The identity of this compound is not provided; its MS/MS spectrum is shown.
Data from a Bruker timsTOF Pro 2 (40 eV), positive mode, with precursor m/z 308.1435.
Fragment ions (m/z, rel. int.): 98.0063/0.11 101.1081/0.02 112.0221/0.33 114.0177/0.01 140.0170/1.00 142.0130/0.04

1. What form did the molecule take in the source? [M+H]+
2. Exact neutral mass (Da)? 307.1354
3. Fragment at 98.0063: C4H4NS+
4. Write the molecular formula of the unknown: C15H21N3O2S
5. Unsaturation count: 7
6. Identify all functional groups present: amide; thiazole
7. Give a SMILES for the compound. C(Cc1nccs1)C(=O)N1CCCN(C(=O)C2CC2)CC1
8. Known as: 1-(4-cyclopropanecarbonyl-1,4-diazepan-1-yl)-3-(1,3-thiazol-2-yl)propan-1-one
